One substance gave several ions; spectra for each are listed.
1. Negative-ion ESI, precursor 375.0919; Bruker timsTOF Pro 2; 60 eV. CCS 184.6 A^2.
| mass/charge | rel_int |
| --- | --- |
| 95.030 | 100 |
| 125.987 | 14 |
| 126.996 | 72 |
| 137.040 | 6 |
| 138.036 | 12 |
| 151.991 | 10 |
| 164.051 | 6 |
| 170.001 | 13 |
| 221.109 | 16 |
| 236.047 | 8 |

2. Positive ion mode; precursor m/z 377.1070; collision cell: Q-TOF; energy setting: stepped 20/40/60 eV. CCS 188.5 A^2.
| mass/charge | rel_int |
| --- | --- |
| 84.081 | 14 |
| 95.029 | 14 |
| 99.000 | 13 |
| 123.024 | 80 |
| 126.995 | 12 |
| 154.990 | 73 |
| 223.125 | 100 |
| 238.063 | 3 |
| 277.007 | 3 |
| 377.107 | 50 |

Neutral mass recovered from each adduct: 376.0992 from 375.0919 as [M-H]-; 376.0997 from 377.1070 as [M+H]+.
1. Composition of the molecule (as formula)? C19H18ClFN2O3
2. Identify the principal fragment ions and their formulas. from the [M+H]+ precursor, 223.125 C12H16FN2O+, 154.990 C7H4ClO2+, 123.024 C7H4FO+, 95.029 C6H4F+, 84.081 C5H10N+
3. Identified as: N-[1-(5-chloro-2-hydroxybenzoyl)piperidin-4-yl]-4-fluorobenzamide
4. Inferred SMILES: C1CN(C(=O)c2cc(Cl)ccc2O)CCC1NC(=O)c1ccc(F)cc1
